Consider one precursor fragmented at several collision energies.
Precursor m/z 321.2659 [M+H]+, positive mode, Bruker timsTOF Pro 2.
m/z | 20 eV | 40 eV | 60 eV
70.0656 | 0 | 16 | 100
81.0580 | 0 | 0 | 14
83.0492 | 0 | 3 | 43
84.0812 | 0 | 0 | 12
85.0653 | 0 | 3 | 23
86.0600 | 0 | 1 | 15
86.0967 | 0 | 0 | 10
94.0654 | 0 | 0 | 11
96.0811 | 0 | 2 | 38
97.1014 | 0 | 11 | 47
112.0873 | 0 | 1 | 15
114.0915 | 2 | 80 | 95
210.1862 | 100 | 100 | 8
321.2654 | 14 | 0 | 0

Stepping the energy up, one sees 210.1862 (C13H24NO+) lose its lead to 70.0656 (C4H8N+).
Predicted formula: C18H32N4O. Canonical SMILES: c1(CC)nnc(CN(CC2CCCO2)C2CCC(C)CC2)n1C.
